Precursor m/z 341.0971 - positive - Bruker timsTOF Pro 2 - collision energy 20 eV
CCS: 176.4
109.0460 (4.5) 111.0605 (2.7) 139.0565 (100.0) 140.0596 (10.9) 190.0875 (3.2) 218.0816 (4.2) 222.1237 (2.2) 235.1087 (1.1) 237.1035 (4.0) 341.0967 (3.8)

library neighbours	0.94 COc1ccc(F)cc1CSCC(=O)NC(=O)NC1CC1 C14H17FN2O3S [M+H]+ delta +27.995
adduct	[M+H]+
candidate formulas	C15H17FN2O4S (+1.5 ppm), C10H17F5N2O3S (+5.3 ppm), C17H18ClFO4 (+6.1 ppm); 98 CHNOPSFCl formulas within 10 ppm
formula	C15H17FN2O4S
fragments	109.0460 C7H6F+
diagnostic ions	109.0460 = fluorobenzyl
smiles	COc1ccc(F)cc1CS(=O)C(C)C(=O)Nc1cc(C)no1
name	2-[(5-fluoro-2-methoxyphenyl)methanesulfinyl]-N-(3-methyl-1,2-oxazol-5-yl)propanamide
